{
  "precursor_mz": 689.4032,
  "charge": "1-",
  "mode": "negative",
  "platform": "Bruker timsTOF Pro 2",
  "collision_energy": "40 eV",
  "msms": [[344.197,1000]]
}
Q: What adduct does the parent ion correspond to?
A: [2M-H]-
Q: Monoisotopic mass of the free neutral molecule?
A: 345.2052
Q: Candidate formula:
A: C19H27N3O3
Q: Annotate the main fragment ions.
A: 344.197 C19H26N3O3-
